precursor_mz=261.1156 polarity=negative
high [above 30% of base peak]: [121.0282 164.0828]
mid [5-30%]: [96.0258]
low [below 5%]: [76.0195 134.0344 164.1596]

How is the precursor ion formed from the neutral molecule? [M-H]-
Neutral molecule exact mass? 262.1230
Formula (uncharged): C13H15FN4O
Identify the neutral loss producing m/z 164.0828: C5H4FN
Substructures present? amide; pyridine; pyrazole; aryl fluoride
Top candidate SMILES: C(C)CCc1cc(NC(=O)c2cncc(F)c2)[nH]n1
Which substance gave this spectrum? N-(3-butyl-1H-pyrazol-5-yl)-5-fluoropyridine-3-carboxamide
Which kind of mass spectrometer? Bruker timsTOF Pro 2
CE: 40 eV
Collision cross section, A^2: 163.5
